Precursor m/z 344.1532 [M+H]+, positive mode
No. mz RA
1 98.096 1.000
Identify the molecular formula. C17H21N5OS
Ion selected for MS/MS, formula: C17H22N5OS+
Assign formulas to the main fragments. 98.096 C6H12N+
Which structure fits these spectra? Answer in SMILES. CCOc1ccc(-c2nn3c(CN4CCCCC4)nnc3s2)cc1
Instrument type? Orbitrap ID-X
CE: NCE 30
